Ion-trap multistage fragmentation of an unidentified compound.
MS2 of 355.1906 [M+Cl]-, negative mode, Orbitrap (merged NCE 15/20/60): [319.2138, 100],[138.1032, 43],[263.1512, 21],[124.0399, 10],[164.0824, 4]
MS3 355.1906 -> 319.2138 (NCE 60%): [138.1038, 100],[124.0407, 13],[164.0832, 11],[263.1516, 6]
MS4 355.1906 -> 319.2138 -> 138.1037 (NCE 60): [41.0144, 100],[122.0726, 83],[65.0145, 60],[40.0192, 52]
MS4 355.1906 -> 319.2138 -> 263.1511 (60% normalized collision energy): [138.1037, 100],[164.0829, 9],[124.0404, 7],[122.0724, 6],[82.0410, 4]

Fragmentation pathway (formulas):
C17H28ClN4O2- -(ClH)-> C17H27N4O2- -(C10H15NO2)-> C7H12N3-
C17H28ClN4O2- -(ClH)-> C17H27N4O2- -(C4H8)-> C13H19N4O2-
What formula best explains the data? C17H28N4O2. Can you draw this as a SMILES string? C1(=O)CC(C(=O)Nc2cc(C(C)(C)C)nn2C(C)(C)C)CN1C.
